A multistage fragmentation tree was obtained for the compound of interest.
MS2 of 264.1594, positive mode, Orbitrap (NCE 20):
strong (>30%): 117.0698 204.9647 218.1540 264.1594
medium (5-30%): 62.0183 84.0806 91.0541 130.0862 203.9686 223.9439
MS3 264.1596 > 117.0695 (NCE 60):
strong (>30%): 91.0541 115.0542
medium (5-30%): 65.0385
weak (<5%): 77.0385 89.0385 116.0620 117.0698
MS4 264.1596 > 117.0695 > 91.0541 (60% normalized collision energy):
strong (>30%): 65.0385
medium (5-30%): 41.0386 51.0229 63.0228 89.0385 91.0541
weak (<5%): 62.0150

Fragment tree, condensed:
C15H22NO3+ -(C6H13NO3)-> C9H9+ -(C2H2)-> C7H7+
1. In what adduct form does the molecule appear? [M+H]+
2. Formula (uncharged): C15H21NO3
3. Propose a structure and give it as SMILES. O=C(O)C1(NC(CO)Cc2ccccc2)CCCC1
